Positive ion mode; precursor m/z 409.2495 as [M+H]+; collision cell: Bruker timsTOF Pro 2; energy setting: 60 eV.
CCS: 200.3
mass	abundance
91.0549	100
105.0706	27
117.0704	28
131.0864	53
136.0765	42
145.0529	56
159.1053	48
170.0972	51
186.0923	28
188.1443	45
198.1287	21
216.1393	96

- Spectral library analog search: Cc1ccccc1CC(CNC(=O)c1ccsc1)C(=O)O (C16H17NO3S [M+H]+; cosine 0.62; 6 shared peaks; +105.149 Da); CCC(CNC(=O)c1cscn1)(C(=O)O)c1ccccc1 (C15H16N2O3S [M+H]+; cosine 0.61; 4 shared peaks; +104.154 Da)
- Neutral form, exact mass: 408.2413
- Formula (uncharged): C25H32N2O3
- Any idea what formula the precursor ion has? C25H33N2O3+
- Identify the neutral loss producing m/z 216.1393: C11H15NO2
- Calc. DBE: 11
- functional_groups: amide, methoxy, benzene ring, pyrrolidine
- Please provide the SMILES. CCC(c1ccccc1)C1CCCN1C(=O)CC(NC(C)=O)c1ccc(OC)cc1
